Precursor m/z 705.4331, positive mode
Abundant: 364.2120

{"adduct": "[2M+Na]+", "neutral_mass": "341.2216", "formula": "C19H27N5O", "instrument": "Bruker timsTOF Pro 2", "collision_energy": "20 eV", "ccs": "263.3"}
